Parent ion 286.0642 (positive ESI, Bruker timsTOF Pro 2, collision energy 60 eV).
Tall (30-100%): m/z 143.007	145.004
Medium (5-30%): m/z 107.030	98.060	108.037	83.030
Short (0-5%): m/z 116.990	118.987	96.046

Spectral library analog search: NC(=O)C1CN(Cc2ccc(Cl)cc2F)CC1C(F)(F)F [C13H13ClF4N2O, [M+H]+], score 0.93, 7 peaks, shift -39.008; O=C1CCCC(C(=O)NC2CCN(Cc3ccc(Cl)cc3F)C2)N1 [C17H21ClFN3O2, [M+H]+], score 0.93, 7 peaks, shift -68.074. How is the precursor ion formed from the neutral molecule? [M+H]+. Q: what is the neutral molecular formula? C13H13ClFNO3. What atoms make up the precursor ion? C13H14ClFNO3+. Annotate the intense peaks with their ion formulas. 143.007 C7H5ClF+, 108.037 C7H5F+, 107.030 C7H4F+, 98.060 C5H8NO+. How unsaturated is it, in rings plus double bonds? 7. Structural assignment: C1C(NC(=O)Cc2ccc(F)cc2Cl)CC1C(=O)O. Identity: (1s,3s)-3-[2-(2-chloro-4-fluorophenyl)acetamido]cyclobutane-1-carboxylic acid.
